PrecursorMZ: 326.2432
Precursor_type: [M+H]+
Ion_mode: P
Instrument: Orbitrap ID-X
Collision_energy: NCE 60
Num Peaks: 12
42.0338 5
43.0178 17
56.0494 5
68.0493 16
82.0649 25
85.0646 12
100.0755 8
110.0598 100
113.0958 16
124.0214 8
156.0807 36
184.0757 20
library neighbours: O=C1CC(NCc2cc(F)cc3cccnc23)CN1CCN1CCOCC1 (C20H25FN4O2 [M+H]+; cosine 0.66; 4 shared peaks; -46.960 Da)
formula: C17H31N3O3
fragments: 113.0958 C7H13O+, 110.0598 C6H8NO+, 82.0649 C5H8N+, 68.0493 C4H6N+, 43.0178 C2H3O+
rdbe: 4
smiles: CC(NC1CC(=O)N(CCN2CCOCC2)C1)C1(C)CCCO1
